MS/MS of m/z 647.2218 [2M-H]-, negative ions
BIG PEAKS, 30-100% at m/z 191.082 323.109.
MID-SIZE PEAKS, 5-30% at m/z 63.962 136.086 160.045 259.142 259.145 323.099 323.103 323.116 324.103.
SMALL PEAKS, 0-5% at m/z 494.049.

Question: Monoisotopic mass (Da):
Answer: 324.1144
Question: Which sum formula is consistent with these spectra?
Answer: C15H20N2O4S
Question: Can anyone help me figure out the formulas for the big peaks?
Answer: 259.145 C15H19N2O2-, 191.082 C10H11N2O2-, 160.045 C6H10NO2S-, 63.962 O2S-
Question: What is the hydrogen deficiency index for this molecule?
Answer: 7
Question: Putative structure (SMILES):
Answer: CCc1nc(O)c(C(=O)N2CC(C3CS(=O)(=O)C3)C2)cc1C
Question: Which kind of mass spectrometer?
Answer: Bruker timsTOF Pro 2
Question: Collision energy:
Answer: 20/40/60 eV combined
Question: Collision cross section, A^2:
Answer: 245.7
